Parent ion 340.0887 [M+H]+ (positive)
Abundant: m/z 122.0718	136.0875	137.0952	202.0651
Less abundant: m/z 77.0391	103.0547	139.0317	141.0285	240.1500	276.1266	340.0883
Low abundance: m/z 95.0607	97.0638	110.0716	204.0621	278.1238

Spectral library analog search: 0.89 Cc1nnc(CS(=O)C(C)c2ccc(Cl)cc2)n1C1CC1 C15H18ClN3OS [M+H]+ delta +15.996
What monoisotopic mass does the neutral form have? 339.0808
Which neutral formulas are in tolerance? C12H13N5O7 (-0.2 ppm), C15H18ClN3O2S (+1.8 ppm), C14H23Cl2NO2S (-3.6 ppm), C10H16ClF2N7S (-8.9 ppm), C12H19ClF5NS (-9.6 ppm); 90 CHNOPSFCl formulas within 10 ppm
Molecular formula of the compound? C15H18ClN3O2S
Structure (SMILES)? Cc1nnc(CS(=O)(=O)C(C)c2ccccc2Cl)n1C1CC1
Which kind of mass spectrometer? Bruker timsTOF Pro 2
CE: stepped 20/40/60 eV
Collision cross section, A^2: 170.1
